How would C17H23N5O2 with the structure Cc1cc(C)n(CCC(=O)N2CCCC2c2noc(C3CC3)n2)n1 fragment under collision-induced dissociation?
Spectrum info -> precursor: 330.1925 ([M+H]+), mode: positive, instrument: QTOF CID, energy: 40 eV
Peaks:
**s over 30%** 70.065 [C4H8N+]	97.076 [C5H9N2+]	151.087 [C8H11N2O+]
**m 5 to 30%** 109.076 [C6H9N2+]	124.076 [C7H10NO+]	163.087 [C9H11N2O+]
**w up to 5%** 107.049 [C7H7O+]	108.068 [C6H8N2+]	120.081	134.048	234.125 [C12H16N3O2+]
Collision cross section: 182.5
